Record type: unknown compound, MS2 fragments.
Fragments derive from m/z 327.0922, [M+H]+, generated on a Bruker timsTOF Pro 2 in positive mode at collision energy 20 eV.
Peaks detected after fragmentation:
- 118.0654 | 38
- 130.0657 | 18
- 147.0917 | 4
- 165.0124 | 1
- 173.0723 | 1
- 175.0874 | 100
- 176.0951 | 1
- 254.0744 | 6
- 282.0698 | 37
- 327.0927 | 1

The [M+H]+ assignment implies a neutral mass of 327.0922 - 1.0073 = 326.0849 Da.
Formula: C16H14N4O2S, +3.6 ppm, RDBE 12 (one of 81 candidates at 10 ppm).
Main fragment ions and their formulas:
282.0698 C15H12N3OS+, loss of formamide (or NH3 + CO) (CH3NO)
254.0744 C14H12N3S+, loss of C2H3NO2
175.0874 C10H11N2O+, loss of C6H4N2OS
147.0917 C9H11N2+, loss of C7H4N2O2S
130.0657 C9H8N+, loss of C7H7N3O2S
118.0654 C8H8N+, loss of C8H7N3O2S
Bond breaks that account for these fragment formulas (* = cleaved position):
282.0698 *C1Cc2ccccc2N1Cc1nc(-c2cccs2)no1
175.0874 *CN1c2ccccc2CC1C(N)=O
130.0657 *CN1c2ccccc2CC1*
118.0654 *C1Cc2ccccc2N1*
Formula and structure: C16H14N4O2S; C1c2ccccc2N(Cc2nc(-c3cccs3)no2)C1C(N)=O
The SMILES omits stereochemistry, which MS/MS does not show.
